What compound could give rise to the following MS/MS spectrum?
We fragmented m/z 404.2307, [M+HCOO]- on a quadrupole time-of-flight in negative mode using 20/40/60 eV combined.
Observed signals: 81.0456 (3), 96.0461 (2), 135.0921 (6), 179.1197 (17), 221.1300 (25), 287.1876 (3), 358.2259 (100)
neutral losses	CH2O2 (formic acid from the adduct) to 358.2259
formula	C19H29N5O2
groups	amide; lactam; tertiary amine; pyrazole
smiles	n1ccc(C2C(C(=O)NCC3=CCN(C)CC3)CCC(=O)N2CC)n1C
